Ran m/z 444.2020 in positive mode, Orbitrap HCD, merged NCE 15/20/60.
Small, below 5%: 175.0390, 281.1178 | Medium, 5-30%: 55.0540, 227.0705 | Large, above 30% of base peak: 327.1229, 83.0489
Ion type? [M+NH4]+. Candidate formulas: C20H22F4N4O2 (+0.7 ppm), C24H26O7 (+0.8 ppm), C14H24F6N4O4 (-4.7 ppm); 89 CHNOPSFCl formulas within 5 ppm. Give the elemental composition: C24H26O7. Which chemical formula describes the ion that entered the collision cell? C24H30NO7+. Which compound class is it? Phenylpropanoids and polyketides > Coumarins and derivatives > Pyranocoumarins. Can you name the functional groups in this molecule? ester, benzene ring. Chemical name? [8,8-dimethyl-9-(3-methylbut-2-enoyloxy)-2-oxo-9,10-dihydropyrano[2,3-f]chromen-10-yl] 3-methylbut-2-enoate. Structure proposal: CC(C)=CC(=O)OC1c2c(ccc3ccc(=O)oc23)OC(C)(C)C1OC(=O)C=C(C)C. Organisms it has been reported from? Glehnia littoralis.
